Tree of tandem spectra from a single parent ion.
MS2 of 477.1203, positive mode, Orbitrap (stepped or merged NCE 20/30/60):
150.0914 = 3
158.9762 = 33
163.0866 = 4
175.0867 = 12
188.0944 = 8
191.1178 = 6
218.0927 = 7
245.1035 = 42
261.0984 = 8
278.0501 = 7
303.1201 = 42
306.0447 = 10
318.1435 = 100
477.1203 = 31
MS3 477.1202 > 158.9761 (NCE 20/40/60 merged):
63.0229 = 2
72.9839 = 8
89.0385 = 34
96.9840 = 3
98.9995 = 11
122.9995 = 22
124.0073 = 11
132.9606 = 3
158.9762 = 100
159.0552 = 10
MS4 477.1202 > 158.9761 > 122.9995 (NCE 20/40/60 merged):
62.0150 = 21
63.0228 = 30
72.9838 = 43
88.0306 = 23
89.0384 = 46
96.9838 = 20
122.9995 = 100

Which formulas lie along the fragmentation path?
C21H23Cl2N6O3+ -(C14H18N6O3)-> C7H5Cl2+ -(ClH)-> C7H4Cl+
Ionized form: [M+H]+. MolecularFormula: C21H22Cl2N6O3. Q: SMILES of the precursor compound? CCN(CC)c1ccc(C=NNC(=O)c2nonc2N)c(OCc2ccc(Cl)cc2Cl)c1.
